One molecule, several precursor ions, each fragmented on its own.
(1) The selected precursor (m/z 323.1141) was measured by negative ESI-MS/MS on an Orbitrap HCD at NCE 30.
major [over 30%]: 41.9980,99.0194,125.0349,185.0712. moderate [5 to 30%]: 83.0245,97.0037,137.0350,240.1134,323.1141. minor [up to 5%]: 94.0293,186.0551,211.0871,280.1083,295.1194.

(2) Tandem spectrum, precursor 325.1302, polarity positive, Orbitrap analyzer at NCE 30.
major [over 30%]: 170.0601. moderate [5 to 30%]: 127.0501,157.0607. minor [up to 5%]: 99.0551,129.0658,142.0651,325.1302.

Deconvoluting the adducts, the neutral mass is 324.1214 from 323.1141 as [M-H]-; 324.1229 from 325.1302 as [M+H]+.
1. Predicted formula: C17H16N4O3
2. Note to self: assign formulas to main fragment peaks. from the [M+H]+ precursor, 170.0601 C11H8NO+, 142.0651 C10H8N+, 127.0501 C5H7N2O2+
3. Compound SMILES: O=C(c1ccc(-n2cccc2)cc1)N1CC(N2C(=O)CNC2=O)C1
